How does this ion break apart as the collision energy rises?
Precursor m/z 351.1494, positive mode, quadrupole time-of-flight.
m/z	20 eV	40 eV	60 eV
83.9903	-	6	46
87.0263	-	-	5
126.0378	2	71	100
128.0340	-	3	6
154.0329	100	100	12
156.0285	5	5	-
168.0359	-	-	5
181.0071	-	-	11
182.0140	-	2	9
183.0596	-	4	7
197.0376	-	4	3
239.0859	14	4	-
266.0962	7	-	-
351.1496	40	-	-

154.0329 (C7H8NOS+) rules the low-energy spectrum, and 126.0378 (C6H8NS+) rules the high-energy one.
{"adduct": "[M+H]+", "fragments": "239.0859 C11H15N2O2S+; 181.0071 C7H5N2O2S+; 154.0329 C7H8NOS+; 126.0378 C6H8NS+; 83.9903 C3H2NS+", "formula": "C16H22N4O3S", "smiles": "CC(C)c1nnc(C2COCCN2C(=O)c2cnc(C(C)C)s2)o1"}
